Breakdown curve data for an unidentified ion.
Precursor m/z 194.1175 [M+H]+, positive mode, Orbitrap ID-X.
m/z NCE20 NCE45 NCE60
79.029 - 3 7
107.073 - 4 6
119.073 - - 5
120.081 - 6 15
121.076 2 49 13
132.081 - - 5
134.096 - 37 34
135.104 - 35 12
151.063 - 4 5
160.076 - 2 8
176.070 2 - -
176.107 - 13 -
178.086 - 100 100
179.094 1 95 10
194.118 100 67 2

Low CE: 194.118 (C11H16NO2+) most intense. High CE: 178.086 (C10H12NO2+) most intense.
1. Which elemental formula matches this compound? C11H15NO2
2. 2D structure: CCc1nc(C(C)C)ccc1C(=O)O
